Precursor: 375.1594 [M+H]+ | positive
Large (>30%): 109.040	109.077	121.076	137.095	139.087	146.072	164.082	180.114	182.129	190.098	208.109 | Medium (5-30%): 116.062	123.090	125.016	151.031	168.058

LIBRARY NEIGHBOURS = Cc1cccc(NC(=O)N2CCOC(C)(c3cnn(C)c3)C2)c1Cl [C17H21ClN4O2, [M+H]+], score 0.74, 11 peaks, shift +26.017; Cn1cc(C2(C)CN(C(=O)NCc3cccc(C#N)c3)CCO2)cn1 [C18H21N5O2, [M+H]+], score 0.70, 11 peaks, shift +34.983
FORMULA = C19H23ClN4O2
PRECURSOR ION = C19H24ClN4O2+
FRAGMENTS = 208.109 C10H14N3O2+; 190.098 C10H12N3O+; 182.129 C9H16N3O+; 164.082 C8H10N3O+; 146.072 C8H8N3+; 139.087 C7H11N2O+; 121.076 C7H9N2+; 109.040 C5H5N2O+
NAME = N-[(1R,2S)-2-(4-chlorophenyl)cyclopropyl]-2-methyl-2-(1-methyl-1H-pyrazol-4-yl)morpholine-4-carboxamide
SMILES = Cn1cc(C2(C)CN(C(=O)NC3CC3c3ccc(Cl)cc3)CCO2)cn1
INSTRUMENT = Bruker timsTOF Pro 2
COLLISION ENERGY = 40 eV
CCS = 193.3
